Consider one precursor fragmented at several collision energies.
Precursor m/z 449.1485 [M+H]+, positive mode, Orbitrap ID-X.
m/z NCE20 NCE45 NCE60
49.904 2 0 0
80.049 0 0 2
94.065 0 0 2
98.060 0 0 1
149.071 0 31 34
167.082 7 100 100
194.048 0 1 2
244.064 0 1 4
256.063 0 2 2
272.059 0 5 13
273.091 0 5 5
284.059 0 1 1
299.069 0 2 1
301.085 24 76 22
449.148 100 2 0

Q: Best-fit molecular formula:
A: C23H21ClN6O2
Q: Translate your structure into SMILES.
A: O=C(c1n[nH]c2c1CCCC2)N1CCc2c(nc3cc(-c4ccccc4Cl)[nH]n3c2=O)C1
